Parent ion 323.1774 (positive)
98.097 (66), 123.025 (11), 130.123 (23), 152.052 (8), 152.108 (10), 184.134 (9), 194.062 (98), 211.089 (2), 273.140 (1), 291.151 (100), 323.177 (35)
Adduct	[M+H]+
Candidate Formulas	C19H27ClO2 (+0.5 ppm), C17H23FN2O3 (+2.6 ppm), C25H22 (-6.3 ppm), C12H26N4O4S (+8.2 ppm); 30 CHNOPSFCl formulas within 10 ppm
Formula	C17H23FN2O3
Fragments	291.151 C16H20FN2O2+; 194.062 C10H9FNO2+; 130.123 C7H16NO+; 123.025 C7H4FO+; 98.097 C6H12N+
Neutral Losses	CH4O (methanol) to 291.151
Smiles	COC1(C)CCN(C(=O)CCNC(=O)c2ccc(F)cc2)CC1
Instrument	Bruker timsTOF Pro 2
Collision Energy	20 eV
Ccs	180.1
